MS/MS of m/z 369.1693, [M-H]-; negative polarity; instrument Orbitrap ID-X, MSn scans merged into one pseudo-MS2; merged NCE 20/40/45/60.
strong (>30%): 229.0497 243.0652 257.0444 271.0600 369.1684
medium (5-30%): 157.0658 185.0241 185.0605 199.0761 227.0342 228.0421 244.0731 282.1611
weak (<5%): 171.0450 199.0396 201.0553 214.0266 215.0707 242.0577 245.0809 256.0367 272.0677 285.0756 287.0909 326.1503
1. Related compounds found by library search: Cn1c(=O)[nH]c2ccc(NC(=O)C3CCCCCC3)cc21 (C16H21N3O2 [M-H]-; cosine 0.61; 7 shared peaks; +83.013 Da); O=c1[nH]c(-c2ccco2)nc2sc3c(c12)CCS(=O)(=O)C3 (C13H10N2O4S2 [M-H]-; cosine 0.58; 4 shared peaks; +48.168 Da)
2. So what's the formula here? C22H26O5
3. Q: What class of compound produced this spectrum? Naphthofurans
4. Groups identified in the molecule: ketone, phenol, methoxy, benzene ring, prenyl
5. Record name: Furaquinocin C
6. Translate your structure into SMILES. COC1=C(C)C(=O)c2c(cc(O)c3c2OC(C)C3(C)CCC=C(C)C)C1=O
